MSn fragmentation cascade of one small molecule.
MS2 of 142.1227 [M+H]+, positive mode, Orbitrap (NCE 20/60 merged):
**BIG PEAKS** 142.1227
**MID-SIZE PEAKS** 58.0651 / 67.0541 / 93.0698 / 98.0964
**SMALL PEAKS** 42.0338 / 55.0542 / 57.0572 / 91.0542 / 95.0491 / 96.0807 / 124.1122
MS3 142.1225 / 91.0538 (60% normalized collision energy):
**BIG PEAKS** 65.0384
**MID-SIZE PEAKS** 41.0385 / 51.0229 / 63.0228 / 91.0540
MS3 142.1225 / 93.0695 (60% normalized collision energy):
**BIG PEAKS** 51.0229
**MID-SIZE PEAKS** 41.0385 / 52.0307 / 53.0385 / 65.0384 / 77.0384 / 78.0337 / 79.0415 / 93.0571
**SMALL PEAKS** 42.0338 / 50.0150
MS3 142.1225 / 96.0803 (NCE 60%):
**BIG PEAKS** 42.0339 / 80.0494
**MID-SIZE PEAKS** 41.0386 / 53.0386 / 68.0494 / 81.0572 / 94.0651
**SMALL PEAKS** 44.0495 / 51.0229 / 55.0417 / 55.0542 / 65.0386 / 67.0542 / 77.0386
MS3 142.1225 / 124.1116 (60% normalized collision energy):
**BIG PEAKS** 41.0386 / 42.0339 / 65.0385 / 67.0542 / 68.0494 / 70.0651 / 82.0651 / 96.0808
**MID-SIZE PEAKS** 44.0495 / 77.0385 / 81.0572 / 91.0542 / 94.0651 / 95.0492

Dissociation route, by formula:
C8H16NO+, minus CH9NO gives C7H7+
C8H16NO+, minus CH7NO gives C7H9+
C8H16NO+, minus C2H6O gives C6H10N+
C8H16NO+, minus H2O gives C8H14N+
- What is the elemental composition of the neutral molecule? C8H15NO
- Predicted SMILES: CN1C2CCC1CC(O)C2
- Known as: Tropine
- It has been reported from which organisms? Duboisia myoporoides, Datura inoxia, Hyoscyamus albus and others
